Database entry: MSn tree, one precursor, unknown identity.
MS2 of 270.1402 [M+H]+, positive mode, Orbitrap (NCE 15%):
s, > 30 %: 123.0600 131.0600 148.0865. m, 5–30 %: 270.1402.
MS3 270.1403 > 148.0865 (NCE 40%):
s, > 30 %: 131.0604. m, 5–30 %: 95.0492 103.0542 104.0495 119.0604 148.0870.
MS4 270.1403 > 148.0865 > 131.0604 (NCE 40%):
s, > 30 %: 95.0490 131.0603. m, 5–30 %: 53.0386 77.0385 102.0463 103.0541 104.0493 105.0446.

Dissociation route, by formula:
C16H17FN3+ -(C8H7F)-> C8H10N3+ -(H3N)-> C8H7N2+
- Elemental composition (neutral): C16H16FN3
- What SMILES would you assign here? CC(NCc1ccc2cn[nH]c2c1)c1ccccc1F
